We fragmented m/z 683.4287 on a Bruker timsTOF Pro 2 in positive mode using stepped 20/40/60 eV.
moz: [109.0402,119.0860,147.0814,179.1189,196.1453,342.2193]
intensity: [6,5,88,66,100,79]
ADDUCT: [2M+H]+
FORMULA: C20H27N3O2
SMILES: n1(C(CC)CC)nc(C(=O)NC2CCOc3c(C)cccc32)cc1C
